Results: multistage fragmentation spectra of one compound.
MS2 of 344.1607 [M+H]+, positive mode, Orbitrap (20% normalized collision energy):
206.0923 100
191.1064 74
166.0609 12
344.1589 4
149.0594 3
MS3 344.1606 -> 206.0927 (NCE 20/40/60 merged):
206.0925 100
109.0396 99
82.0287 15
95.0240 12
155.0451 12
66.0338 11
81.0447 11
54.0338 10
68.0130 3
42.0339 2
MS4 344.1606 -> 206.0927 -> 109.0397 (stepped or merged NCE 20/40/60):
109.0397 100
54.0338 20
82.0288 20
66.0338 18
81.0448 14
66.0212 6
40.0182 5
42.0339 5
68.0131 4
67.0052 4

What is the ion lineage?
C18H22N3O4+ -(C8H10O2)-> C10H12N3O2+ -(C5H7NO)-> C5H5N2O+
Question: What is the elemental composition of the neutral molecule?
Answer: C18H21N3O4
Question: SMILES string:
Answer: COc1ccc(OC)c(C2CCCN2C(=O)c2ccnc(OC)n2)c1
Question: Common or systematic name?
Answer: 4-[2-(2,5-dimethoxyphenyl)pyrrolidine-1-carbonyl]-2-methoxypyrimidine
